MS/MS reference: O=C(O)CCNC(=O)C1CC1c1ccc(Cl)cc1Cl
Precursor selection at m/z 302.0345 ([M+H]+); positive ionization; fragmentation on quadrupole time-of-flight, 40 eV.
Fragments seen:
≤ 5 %: 114.046 [C9H6+] 143.050 [C10H7O+] 177.011 [C10H6ClO+] | 5–30 %: 149.017 [C9H6Cl+] 150.023 [C9H7Cl+] | > 30 %: 178.019
Ion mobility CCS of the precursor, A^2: 166.4
